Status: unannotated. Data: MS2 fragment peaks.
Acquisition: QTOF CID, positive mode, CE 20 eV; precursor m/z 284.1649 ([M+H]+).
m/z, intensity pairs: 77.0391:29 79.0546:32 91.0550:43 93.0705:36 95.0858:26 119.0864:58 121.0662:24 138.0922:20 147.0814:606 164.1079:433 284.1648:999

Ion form [M+H]+; neutral M computed as 284.1649 - 1.0073 = 283.1576.
Formula: C18H21NO2, +1.4 ppm, RDBE 9 (one of 18 candidates at 10 ppm).
Top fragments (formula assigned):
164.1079 C10H14NO+, loss of C8H8O
147.0814 C10H11O+, loss of C8H11NO
119.0864 C9H11+, loss of C9H11NO2
93.0705 C7H9+, loss of C11H13NO2
91.0550 C7H7+, loss of C11H15NO2; benzyl/tropylium
79.0546 C6H7+, loss of C12H15NO2
Substructure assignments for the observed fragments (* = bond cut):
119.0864 *CCCc1ccccc1*
93.0705 *Cc1ccccc1*
91.0550 *Cc1ccccc1*
79.0546 *c1ccccc1*
Best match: 2-methoxy-5-{[(1,2,3,4-tetrahydronaphthalen-1-yl)amino]methyl}phenol (C18H21NO2), SMILES COc1ccc(CNC2CCCc3ccccc32)cc1O
